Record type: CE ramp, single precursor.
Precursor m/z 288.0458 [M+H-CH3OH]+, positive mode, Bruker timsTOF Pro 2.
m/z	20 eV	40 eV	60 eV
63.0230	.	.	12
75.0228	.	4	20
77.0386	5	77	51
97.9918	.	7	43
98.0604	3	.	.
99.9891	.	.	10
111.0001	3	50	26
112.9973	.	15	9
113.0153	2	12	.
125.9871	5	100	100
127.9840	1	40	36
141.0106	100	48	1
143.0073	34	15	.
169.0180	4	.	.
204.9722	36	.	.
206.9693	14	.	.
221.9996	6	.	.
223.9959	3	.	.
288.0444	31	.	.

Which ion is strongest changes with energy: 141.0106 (C7H6ClO+) at the low end, 125.9871 (C6H3ClO+) at the high end.
{"formula": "C13H18ClNO4S", "name": "2-chloro-5-methoxy-N-[(1R,2S)-2-(methoxymethyl)cyclobutyl]benzene-1-sulfonamide", "smiles": "COCC1CCC1NS(=O)(=O)c1cc(OC)ccc1Cl"}
